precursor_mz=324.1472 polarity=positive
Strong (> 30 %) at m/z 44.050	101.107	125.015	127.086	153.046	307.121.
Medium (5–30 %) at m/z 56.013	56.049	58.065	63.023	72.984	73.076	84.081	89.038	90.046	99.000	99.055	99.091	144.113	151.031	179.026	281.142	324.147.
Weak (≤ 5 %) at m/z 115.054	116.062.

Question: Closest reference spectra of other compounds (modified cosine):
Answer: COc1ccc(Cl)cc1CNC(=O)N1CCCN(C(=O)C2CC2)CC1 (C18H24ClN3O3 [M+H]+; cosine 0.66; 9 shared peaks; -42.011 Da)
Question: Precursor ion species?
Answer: [M+H]+
Question: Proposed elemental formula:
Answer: C16H22ClN3O2
Question: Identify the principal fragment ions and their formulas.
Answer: 127.086 C6H11N2O+; 125.015 C7H6Cl+; 101.107 C5H13N2+
Question: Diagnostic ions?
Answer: 125.015 = chlorobenzyl
Question: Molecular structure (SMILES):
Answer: CC(Cc1cccc(Cl)c1)C(=O)N1CCCN(C(N)=O)CC1
Question: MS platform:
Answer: Orbitrap ID-X, MSn scans merged into one pseudo-MS2
Question: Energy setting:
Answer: NCE 20/30/40/60 merged
